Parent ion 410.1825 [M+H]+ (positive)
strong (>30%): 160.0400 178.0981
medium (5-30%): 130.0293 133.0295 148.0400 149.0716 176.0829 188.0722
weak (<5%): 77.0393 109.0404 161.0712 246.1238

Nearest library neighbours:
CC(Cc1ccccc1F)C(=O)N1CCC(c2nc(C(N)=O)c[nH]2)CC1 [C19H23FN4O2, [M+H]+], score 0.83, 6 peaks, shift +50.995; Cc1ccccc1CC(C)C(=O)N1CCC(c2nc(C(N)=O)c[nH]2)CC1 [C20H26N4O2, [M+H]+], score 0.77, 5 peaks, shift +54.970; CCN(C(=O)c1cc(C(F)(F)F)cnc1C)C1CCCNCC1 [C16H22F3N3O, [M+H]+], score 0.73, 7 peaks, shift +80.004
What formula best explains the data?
C21H23N5O4
Which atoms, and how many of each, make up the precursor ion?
C21H24N5O4+
Annotated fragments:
188.0722 C11H10NO2+; 178.0981 C9H12N3O+; 176.0829 C9H10N3O+; 160.0400 C9H6NO2+; 130.0293 C8H4NO+
Substructure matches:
amide; imide; benzene ring; piperidine; pyrazole
Enter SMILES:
NC(=O)c1cc(C2CCCN(C(=O)CCCN3C(=O)c4ccccc4C3=O)C2)n[nH]1
Which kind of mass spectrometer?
Bruker timsTOF Pro 2
Energy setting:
60 eV
Collision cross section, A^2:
193.4
